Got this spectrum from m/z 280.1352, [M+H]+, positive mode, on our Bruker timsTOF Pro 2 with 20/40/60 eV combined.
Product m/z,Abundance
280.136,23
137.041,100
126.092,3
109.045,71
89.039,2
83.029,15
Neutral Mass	279.1271
Fragments	137.041 C8H6FO+; 109.045 C7H6F+
Formula	C15H18FNO3
Groups	carboxylic acid; amide; benzene ring; piperidine; aryl fluoride
Smiles	Cc1c(F)cccc1C(=O)N1CCC(C(=O)O)C(C)C1
Name	rac-(3R,4R)-1-(3-fluoro-2-methylbenzoyl)-3-methylpiperidine-4-carboxylic acid
